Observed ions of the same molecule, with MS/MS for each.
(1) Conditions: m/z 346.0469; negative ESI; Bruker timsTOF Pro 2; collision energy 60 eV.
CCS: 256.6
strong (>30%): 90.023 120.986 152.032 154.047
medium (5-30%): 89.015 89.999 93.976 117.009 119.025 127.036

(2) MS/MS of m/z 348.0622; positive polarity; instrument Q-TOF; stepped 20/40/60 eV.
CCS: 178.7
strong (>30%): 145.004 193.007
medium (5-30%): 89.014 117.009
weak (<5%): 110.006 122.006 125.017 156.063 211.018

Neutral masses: 347.0542 from 346.0469 as [M-H]-; 347.0549 from 348.0622 as [M+H]+.
Composition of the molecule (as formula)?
C16H11F2N3O2S
Can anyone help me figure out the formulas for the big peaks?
from the [M-H]- precursor, 154.047 C8H6F2N-, 152.032 C8H4F2N-, 120.986 C5HN2S-, 117.009 C6HN2O-, 90.023 C5H2N2-
Inferred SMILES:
CSc1[nH]c(=O)c(C(=O)N2CCc3c(F)cc(F)cc32)cc1C#N
